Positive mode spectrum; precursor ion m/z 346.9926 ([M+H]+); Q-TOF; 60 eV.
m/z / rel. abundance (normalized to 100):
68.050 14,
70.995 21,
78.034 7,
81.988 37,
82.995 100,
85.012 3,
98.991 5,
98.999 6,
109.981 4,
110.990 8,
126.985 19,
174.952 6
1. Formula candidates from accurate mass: C13H6F4N2OS2 (-1.3 ppm), C12H11ClN2O4S2 (+1.3 ppm), C10H7FN4O5S2 (+3.3 ppm), C13H4ClFN6OS (+3.9 ppm); 134 CHNOPSFCl formulas within 10 ppm
2. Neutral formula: C12H11ClN2O4S2
3. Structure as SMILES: CNS(=O)(=O)c1csc(C(=O)Nc2ccc(Cl)cc2O)c1
4. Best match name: N-(4-chloro-2-hydroxyphenyl)-4-(methylsulfamoyl)thiophene-2-carboxamide
